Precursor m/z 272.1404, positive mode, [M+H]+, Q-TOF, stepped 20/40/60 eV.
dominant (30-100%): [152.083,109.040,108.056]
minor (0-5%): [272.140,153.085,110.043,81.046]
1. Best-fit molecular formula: C15H17N3O2
2. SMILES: CC1c2ccccc2OCCN1C(=O)c1ccn(C)n1
3. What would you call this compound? 5-methyl-4-(1-methyl-1H-pyrazole-3-carbonyl)-2,3,4,5-tetrahydro-1,4-benzoxazepine
